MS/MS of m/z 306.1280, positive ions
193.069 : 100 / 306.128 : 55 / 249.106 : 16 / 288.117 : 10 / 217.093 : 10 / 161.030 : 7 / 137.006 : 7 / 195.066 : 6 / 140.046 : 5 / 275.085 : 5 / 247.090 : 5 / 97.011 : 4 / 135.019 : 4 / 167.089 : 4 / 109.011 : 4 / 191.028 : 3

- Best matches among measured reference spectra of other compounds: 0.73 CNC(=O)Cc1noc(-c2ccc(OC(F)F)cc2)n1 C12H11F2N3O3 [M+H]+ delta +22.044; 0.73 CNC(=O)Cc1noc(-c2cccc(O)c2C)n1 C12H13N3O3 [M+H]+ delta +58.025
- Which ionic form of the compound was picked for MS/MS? [M+H]+
- From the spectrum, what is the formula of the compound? C15H19N3O2S
- Which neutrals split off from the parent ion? H2O (water) to 288.117
- Proposed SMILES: CNC(=O)Cc1noc(-c2cc3c(s2)CCC(C)(C)C3)n1
- Annotated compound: 2-[5-(5,5-dimethyl-4,5,6,7-tetrahydro-1-benzothiophen-2-yl)-1,2,4-oxadiazol-3-yl]-N-methylacetamide
- Which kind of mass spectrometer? Bruker timsTOF Pro 2
- Collision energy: 20/40/60 eV combined
- CCS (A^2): 174.7
